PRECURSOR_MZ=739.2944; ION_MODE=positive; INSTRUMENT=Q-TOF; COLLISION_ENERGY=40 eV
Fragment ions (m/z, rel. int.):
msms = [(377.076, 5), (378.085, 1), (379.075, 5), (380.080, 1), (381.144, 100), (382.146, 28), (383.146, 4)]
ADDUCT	[2M+Na]+
NEUTRAL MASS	358.1529
FORMULA	C19H22N2O5
